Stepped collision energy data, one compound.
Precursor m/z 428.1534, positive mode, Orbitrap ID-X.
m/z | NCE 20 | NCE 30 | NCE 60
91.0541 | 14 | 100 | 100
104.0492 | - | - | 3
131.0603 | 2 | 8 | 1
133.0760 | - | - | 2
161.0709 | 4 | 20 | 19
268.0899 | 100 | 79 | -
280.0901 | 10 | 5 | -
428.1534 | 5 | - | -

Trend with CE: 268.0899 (C15H14N3S+) dominant early, 91.0541 (C7H7+) dominant late.
1. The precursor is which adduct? [M+H]+
2. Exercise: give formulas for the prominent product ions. 268.0899 C15H14N3S+; 161.0709 C9H9N2O+; 91.0541 C7H7+
3. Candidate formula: C24H21N5OS
4. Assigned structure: Cc1[nH]c(=O)c(C#N)c(C)c1CSc1nnc(-c2ccccc2)n1Cc1ccccc1
